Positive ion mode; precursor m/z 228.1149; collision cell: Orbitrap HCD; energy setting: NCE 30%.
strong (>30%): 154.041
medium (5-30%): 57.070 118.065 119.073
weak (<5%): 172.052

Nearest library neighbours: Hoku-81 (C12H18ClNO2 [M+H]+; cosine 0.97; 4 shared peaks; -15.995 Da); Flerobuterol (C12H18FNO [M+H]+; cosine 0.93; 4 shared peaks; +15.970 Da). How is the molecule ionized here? [M+H]+. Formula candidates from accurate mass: C12H18ClNO (-0.3 ppm), C11H18NO2P (+0.5 ppm), C10H14FN3O2 (+2.7 ppm), C8H19FNO3P (-4.6 ppm); 5 CHNOPSFCl formulas within 5 ppm. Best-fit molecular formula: C12H18ClNO. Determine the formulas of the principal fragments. 154.041 C8H9ClN+; 119.073 C8H9N+; 118.065 C8H8N+; 57.070 C4H9+. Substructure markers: 57.070 = butyl cation. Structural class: Benzenoids > Benzene and substituted derivatives > Halobenzenes. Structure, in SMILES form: C(O)(CNC(C)(C)C)c1ccccc1Cl.
